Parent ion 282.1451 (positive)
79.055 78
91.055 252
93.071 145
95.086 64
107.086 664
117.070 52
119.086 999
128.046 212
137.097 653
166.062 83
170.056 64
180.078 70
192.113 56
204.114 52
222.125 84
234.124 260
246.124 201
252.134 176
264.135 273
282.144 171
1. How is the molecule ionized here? [M+H]+
2. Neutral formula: C13H19N3O4
3. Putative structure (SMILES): Cc1nc(C(=O)NCC2CCC3(CCOCC3)O2)no1
4. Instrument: Bruker timsTOF Pro 2
5. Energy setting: 20 eV
6. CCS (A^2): 163.9
